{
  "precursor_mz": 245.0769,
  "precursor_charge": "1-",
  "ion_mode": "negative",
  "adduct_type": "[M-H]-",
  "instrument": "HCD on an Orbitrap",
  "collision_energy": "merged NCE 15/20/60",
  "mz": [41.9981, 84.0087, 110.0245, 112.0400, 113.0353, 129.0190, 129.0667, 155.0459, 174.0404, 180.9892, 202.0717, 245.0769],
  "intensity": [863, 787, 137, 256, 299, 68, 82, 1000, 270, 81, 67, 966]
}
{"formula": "C9H14N2O6", "smiles": "C1(=O)NC(=O)CCN1C1OC(CO)C(O)C1O", "name": "5,6-Dihydrouridine"}
